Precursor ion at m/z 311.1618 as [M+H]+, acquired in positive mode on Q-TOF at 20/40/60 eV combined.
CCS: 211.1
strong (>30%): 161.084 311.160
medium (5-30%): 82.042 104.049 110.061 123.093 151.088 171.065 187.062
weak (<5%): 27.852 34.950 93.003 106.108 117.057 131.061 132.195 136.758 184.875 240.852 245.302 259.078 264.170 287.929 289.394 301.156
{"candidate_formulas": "C16H18N6O (+1.0 ppm), C13H27FN2OS2 (-1.2 ppm), C12H24ClFN4O2 (-8.6 ppm); 31 CHNOPSFCl formulas within 10 ppm", "formula": "C16H18N6O", "rdbe": "11", "smiles": "Cc1nn(C)c(C)c1CC(=O)Nc1cc(-c2ccncc2)n[nH]1"}
